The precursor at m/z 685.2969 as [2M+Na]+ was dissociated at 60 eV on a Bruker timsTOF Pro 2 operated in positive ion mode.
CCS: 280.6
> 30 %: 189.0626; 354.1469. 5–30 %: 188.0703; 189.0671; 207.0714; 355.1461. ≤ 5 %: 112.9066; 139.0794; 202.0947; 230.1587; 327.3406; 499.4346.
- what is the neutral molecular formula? C17H21N3O4
- Anyone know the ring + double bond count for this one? 9
- SMILES: COc1cc(C)ccc1C(=O)NC(C)(C)c1ncc(OC)c(=O)[nH]1
